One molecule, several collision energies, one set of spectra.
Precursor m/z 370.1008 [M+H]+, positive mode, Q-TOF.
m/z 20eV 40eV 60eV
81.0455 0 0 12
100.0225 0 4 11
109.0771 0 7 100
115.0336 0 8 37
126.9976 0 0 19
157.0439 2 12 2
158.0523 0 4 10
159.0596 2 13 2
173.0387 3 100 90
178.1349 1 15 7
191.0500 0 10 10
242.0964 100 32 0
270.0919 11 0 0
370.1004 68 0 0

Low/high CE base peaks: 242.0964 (C10H16N3O2S+) / 109.0771 (C6H9N2+).
Annotate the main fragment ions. 270.0919 C11H16N3O3S+; 242.0964 C10H16N3O2S+; 157.0439 C6H9N2OS+; 126.9976 C4H3N2OS+; 115.0336 C4H7N2S+; 109.0771 C6H9N2+; 100.0225 C4H6NS+; 81.0455 C4H5N2+. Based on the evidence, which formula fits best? C14H19N5O3S2. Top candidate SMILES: CCn1cc(S(=O)(=O)N2CCCC2C(=O)Nc2nccs2)nc1C.
